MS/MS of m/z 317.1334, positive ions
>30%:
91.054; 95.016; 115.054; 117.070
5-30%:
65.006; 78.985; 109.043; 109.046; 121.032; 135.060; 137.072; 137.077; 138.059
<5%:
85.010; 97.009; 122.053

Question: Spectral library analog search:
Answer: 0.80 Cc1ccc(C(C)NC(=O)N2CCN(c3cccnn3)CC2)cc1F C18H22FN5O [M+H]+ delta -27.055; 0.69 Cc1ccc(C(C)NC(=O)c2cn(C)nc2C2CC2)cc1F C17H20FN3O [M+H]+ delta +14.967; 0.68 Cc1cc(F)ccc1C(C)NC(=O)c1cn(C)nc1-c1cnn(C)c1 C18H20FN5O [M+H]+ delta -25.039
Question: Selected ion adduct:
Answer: [M+H]+
Question: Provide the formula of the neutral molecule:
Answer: C14H21FN2O3S
Question: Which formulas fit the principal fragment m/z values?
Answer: 117.070 C9H9+, 115.054 C9H7+, 95.016 C2H7O2S+
Question: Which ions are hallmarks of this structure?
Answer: 109.046 = fluorobenzyl, 91.054 = benzyl/tropylium
Question: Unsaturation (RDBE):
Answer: 5
Question: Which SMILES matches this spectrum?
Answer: CS(=O)(=O)CC(C)NC(=O)NCCc1ccc(F)cc1C
Question: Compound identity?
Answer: 1-[2-(4-fluoro-2-methylphenyl)ethyl]-3-(1-methanesulfonylpropan-2-yl)urea
Question: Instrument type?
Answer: Bruker timsTOF Pro 2
Question: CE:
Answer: 60 eV
Question: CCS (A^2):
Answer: 162.2
